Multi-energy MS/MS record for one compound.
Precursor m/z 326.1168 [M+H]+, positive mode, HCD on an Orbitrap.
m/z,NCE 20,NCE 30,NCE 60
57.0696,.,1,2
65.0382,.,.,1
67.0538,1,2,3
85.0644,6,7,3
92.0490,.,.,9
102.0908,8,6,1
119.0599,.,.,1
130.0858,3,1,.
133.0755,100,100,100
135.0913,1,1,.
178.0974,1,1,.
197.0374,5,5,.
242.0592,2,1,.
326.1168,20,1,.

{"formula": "C14H19N3O4S", "smiles": "c12ccccc1N(C)S(=O)(=O)N2CC(=O)NCC1CCCO1"}
